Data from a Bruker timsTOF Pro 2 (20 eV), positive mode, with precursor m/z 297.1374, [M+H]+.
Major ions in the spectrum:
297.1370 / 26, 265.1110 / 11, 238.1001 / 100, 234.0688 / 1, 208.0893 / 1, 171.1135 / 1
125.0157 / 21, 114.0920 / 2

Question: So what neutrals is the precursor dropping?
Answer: CH4O (methanol) to 265.1110
Question: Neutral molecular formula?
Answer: C15H21ClN2O2
Question: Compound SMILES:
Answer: c1cc(Cl)ccc1CN1CCCC1(COC)C(=O)NC
